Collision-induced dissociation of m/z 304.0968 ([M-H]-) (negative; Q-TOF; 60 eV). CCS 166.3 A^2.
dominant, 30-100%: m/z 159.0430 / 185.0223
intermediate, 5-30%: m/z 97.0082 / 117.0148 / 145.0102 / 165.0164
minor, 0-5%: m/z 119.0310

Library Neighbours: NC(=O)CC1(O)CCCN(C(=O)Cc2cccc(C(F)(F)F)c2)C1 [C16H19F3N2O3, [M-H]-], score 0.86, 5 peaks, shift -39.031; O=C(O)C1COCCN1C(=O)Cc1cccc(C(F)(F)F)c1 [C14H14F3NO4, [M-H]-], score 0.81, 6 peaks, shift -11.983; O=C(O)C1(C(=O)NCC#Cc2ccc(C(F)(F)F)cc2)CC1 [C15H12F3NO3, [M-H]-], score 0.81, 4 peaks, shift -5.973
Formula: C14H15F4NO2
Smiles: O=C(Cc1cccc(C(F)(F)F)c1)N1CC(F)CC1CO
